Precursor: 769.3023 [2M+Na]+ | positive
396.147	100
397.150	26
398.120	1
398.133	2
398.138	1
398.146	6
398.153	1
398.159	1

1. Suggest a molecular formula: C18H23N5O2S
2. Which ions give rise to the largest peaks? 396.147 C18H23N5NaO2S+
3. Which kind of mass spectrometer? Bruker timsTOF Pro 2
4. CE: 40 eV
5. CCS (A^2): 274.1
